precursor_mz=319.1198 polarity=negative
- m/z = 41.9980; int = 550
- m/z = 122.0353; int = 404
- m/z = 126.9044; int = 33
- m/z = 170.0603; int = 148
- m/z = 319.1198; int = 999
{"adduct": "[M-H]-", "neutral_mass": "320.1273", "candidate_formulas": "C18H16N4O2 (-0.8 ppm), C8H22F2N6OS2 (+1.9 ppm), C9H22ClFN4O5 (+2.5 ppm); 27 CHNOPSFCl formulas within 5 ppm", "formula": "C18H16N4O2", "diagnostic_ions": "41.9980 = cyanate", "groups": "amide, benzene ring", "smiles": "O=C(NCCNC(=O)c1cnccn1)c1ccc2ccccc2c1", "instrument": "Orbitrap ID-X", "collision_energy": "stepped or merged NCE 20/30/60"}
